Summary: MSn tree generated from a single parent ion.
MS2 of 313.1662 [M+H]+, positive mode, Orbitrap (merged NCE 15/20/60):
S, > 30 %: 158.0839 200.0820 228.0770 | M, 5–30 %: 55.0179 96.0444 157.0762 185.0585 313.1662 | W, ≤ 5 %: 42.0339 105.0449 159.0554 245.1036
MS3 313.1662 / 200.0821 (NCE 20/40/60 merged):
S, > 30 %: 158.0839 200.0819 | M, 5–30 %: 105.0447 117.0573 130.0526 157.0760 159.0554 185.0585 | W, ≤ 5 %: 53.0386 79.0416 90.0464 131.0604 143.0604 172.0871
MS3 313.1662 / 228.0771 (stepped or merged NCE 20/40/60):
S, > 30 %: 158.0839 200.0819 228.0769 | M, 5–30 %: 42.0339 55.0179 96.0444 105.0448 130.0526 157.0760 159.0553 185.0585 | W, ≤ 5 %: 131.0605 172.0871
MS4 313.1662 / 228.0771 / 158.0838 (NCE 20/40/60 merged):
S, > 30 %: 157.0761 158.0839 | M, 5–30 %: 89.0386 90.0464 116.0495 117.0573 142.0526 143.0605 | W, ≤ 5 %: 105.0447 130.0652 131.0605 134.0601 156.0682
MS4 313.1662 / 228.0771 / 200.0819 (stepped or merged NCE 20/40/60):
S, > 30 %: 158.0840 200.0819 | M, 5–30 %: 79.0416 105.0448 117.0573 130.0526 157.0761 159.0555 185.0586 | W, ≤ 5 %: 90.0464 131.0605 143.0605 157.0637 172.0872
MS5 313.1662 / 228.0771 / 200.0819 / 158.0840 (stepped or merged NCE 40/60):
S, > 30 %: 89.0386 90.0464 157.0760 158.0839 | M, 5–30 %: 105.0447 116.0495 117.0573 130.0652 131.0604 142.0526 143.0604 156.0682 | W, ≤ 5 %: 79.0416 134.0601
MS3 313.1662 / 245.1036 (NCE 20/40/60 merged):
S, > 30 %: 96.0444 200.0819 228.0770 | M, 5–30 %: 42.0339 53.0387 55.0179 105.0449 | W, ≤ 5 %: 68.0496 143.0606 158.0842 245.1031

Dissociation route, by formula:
C17H21N4O2+, minus C6H11NO gives C11H10N3O+
C17H21N4O2+, minus C5H11N gives C12H10N3O2+, minus CO gives C11H10N3O+, minus CNO gives C10H10N2+
C17H21N4O2+, minus C5H8 gives C12H13N4O2+
{"formula": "C17H20N4O2", "smiles": "Cc1nc(-c2cccnc2)[nH]c(=O)c1CC(=O)NC(C)C1CC1"}
